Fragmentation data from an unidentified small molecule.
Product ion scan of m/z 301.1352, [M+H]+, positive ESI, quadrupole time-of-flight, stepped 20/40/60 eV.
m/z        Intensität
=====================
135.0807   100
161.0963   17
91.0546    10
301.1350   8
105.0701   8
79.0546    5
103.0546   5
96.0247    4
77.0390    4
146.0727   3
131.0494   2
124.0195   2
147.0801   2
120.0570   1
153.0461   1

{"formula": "C17H17FN2O2", "smiles": "COc1ccc2c(c1)N(C(=O)c1ncccc1F)CCCC2"}
